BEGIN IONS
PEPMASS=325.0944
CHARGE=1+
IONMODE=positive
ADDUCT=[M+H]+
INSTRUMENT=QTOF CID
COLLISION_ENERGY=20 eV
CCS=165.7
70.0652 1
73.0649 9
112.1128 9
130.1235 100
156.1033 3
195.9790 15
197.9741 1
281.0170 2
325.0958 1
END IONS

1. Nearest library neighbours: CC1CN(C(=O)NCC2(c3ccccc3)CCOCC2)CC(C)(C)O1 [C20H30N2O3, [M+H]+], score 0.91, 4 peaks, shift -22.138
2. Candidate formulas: C11H15F3N4O2S (+1.1 ppm), C16H12F4N2O (-4.5 ppm), C14H22Cl2O4 (-7.4 ppm), C11H12F4N4O3 (+7.9 ppm), C14H17F4O2P (-9.6 ppm); 73 CHNOPSFCl formulas within 10 ppm
3. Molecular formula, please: C11H15F3N4O2S
4. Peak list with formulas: 195.9790 C4HF3N3OS+, 130.1235 C7H16NO+, 112.1128 C7H14N+, 73.0649 C4H9O+
5. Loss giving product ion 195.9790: C7H15NO
6. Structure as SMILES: O=C(Nc1nnc(C(F)(F)F)s1)N(CCCCO)C1CC1
